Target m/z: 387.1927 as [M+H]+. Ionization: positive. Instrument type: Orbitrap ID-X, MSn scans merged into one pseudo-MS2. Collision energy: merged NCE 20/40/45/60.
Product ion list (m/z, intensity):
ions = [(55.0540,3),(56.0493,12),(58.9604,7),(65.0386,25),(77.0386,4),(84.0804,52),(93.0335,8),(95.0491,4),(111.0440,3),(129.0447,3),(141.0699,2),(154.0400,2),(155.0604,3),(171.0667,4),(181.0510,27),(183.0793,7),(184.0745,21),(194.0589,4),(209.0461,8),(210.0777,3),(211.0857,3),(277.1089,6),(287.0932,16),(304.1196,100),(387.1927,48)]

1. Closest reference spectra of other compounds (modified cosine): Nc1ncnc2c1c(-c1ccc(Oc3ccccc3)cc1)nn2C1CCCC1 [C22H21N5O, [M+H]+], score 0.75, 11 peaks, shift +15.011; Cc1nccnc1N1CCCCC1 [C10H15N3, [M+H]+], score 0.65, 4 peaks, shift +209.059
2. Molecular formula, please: C22H22N6O
3. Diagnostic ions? 84.0804 = tetrahydropyridinium (piperidine type), 77.0386 = phenyl
4. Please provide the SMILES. Nc1ncnc2c1c(-c1ccc(Oc3ccccc3)cc1)nn2C1CCCNC1
5. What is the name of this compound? Btk inhibitor 1
